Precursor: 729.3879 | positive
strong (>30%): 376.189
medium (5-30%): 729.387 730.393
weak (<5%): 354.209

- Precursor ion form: [2M+Na]+
- Predicted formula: C22H27NO3
- Instrument: Bruker timsTOF Pro 2
- Collision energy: 20 eV
- Collision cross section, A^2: 266.5
